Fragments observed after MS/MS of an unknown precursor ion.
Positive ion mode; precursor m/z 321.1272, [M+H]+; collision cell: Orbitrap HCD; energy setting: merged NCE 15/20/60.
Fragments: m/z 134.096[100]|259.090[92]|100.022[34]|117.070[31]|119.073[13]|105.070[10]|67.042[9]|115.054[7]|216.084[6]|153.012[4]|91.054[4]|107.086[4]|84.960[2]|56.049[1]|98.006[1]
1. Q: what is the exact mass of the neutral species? 320.1195
2. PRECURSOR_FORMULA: C16H21N2O3S+
3. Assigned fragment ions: 259.090 C14H15N2OS+, 134.096 C9H12N+, 119.073 C8H9N+, 117.070 C9H9+, 115.054 C9H7+, 105.070 C8H9+, 100.022 C4H6NS+, 67.042 C4H5N+
4. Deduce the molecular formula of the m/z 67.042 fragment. C4H5N+
5. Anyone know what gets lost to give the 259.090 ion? C2H6O2
6. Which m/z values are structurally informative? 91.054 = benzyl/tropylium
7. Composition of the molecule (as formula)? C16H20N2O3S
8. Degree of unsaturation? 8
9. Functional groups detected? alcohol, urea, benzene ring, thiophene
10. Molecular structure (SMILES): C(NC(=O)Nc1cccs1)C(OCCO)c1ccc(C)cc1
